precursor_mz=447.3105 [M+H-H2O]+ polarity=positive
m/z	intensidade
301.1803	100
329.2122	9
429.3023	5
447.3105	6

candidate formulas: C27H44O6 (0.0 ppm), C22H45ClN4O4 (+1.8 ppm), C20H42ClFN8O (-3.5 ppm), C23H46ClFN4S (+4.8 ppm); 28 CHNOPSFCl formulas within 5 ppm
formula: C27H44O6
precursor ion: C27H43O5+
neutral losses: H2O (water) to 429.3023
class: Lipids and lipid-like molecules > Steroids and steroid derivatives
smiles: CC(C)CCC(O)C(C)(O)C1CCC2(O)C3=CC(=O)C4CC(O)C(O)CC4(C)C3CCC12C
name: Ponasterone A
reported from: Taxus cuspidata, Taxus brevifolia and others
instrument: Orbitrap ID-X
collision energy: NCE 30%
